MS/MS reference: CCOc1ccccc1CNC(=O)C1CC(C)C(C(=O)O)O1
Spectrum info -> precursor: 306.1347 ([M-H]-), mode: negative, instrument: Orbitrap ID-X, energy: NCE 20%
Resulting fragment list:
mz,intensity,formula
128.0713,28,C6H10NO2-
154.0504,220,C7H8NO3-
234.1131,29,C13H16NO3-
306.1343,999,C16H20NO5-
